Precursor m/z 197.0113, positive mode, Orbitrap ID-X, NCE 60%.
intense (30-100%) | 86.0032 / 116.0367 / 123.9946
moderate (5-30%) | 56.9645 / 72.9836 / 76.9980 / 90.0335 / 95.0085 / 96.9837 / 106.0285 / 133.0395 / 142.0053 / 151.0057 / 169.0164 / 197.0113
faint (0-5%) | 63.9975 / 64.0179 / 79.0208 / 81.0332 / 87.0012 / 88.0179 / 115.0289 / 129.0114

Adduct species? [M+H]+. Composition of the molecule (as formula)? C8H5ClN2O2. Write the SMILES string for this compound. O=C(O)c1cc2c(Cl)cccn2n1.
